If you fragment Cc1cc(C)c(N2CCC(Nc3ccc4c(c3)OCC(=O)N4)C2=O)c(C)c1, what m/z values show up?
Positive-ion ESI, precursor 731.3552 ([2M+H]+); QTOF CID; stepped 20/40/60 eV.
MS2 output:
peaks <- data.frame(mz_array = c(148.113, 231.077, 348.171, 366.182),
  intensity_array = c(13, 6, 3, 100))
Ion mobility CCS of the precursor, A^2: 266.7
